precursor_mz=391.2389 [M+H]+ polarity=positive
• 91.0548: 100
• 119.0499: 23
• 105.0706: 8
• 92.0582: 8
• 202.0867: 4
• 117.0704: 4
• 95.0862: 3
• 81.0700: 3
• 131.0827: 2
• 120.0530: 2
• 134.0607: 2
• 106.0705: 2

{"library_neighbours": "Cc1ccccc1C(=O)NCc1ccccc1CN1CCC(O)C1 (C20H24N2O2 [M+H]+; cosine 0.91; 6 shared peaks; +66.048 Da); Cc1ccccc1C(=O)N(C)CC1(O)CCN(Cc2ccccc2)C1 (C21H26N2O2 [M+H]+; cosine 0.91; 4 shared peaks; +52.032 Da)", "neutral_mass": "390.2307", "formula": "C25H30N2O2", "fragments": "119.0499 C8H7O+; 105.0706 C8H9+; 91.0548 C7H7+", "smiles": "c1cccc(C(NC(=O)c2cccc(CN3CCCC3=O)c2)C2CCCCC2)c1", "instrument": "Bruker timsTOF Pro 2", "collision_energy": "60 eV", "ccs": "198.9"}
